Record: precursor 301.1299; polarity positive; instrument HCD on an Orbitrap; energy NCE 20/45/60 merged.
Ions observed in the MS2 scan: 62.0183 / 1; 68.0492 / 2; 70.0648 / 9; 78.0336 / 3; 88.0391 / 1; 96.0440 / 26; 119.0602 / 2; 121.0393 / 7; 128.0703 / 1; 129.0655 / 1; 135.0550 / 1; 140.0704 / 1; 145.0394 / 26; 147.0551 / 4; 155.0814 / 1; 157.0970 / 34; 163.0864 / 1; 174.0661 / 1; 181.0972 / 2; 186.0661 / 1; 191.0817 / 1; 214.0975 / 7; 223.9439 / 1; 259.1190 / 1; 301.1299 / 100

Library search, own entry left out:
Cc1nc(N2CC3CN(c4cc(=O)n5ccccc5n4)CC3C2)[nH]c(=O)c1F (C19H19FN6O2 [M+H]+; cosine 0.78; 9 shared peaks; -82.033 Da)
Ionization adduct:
[M+H]+
Formulas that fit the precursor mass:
C15H16N4O3 (+1.3 ppm), C9H22Cl2N6O (-2.0 ppm), C12H17FN4O4 (-2.5 ppm), C12H23ClF2N2S (-4.1 ppm), C10H17ClN8O (+4.1 ppm); 18 CHNOPSFCl formulas within 5 ppm
What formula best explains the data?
C15H16N4O3
Major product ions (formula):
214.0975 C12H12N3O+; 157.0970 C7H13N2O2+; 147.0551 C8H7N2O+; 145.0394 C8H5N2O+; 121.0393 C6H5N2O+; 96.0440 C5H6NO+; 70.0648 C4H8N+
Which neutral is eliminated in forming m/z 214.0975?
C3H5NO2
Do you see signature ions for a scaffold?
70.0648 = pyrrolinium (proline/pyrrolidine immonium)
Annotation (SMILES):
c1cccn2c(=O)cc(N3CCC(N4CCOC4=O)C3)nc12
